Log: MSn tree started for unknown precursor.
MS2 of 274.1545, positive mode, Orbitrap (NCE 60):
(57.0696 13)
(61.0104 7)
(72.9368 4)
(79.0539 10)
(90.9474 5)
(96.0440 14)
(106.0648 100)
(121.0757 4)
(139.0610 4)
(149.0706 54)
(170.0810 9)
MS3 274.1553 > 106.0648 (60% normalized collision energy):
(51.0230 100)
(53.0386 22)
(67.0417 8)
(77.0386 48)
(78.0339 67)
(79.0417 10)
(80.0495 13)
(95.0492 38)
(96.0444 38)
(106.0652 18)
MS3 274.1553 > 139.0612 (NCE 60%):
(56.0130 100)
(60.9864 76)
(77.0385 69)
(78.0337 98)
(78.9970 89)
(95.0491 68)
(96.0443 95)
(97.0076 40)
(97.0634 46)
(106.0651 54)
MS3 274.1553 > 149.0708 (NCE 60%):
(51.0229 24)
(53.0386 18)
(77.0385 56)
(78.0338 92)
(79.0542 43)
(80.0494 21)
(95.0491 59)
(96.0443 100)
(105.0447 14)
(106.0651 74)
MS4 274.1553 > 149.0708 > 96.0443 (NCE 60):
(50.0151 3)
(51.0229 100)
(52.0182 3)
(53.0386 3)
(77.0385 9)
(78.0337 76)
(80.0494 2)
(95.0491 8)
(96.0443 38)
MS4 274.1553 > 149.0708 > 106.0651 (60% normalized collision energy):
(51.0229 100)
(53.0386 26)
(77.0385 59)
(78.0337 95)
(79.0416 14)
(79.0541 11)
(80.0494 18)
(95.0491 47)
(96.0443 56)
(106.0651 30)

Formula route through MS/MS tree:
C15H20N3O2+ -(C8H12N2O2)-> C7H8N+
C15H20N3O2+ -(C7H11NO)-> C8H9N2O+ -(C3H3N)-> C5H6NO+
C15H20N3O2+ -(C7H11NO)-> C8H9N2O+ -(CHNO)-> C7H8N+
1. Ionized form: [M+H]+
2. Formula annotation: C15H19N3O2
3. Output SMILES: CCc1cccnc1NC(=O)c1cc(C(C)(C)C)on1
